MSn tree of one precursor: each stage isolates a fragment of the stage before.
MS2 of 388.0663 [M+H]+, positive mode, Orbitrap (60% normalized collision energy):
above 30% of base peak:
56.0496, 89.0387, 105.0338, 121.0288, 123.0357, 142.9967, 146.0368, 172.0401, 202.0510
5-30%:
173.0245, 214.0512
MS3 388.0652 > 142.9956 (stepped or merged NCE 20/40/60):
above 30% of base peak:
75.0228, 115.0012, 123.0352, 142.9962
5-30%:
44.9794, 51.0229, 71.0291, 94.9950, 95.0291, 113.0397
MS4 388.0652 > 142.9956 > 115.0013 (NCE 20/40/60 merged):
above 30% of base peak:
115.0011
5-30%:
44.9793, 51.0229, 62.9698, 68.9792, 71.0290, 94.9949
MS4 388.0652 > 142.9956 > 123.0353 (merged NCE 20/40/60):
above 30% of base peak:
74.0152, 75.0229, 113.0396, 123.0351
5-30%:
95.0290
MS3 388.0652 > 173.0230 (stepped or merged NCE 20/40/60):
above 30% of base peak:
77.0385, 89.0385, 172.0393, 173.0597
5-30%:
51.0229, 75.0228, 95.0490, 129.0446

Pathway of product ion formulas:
C19H15FNO5S+ -(C13H11NO4)-> C6H4FOS+ -(CO)-> C5H4FS+
C19H15FNO5S+ -(C9H10FNO2S)-> C10H5O3+
1. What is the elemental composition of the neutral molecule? C19H14FNO5S
2. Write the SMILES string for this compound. C1(S(=O)(=O)c2ccc(F)cc2)CN(C(=O)c2cc(=O)c3ccccc3o2)C1
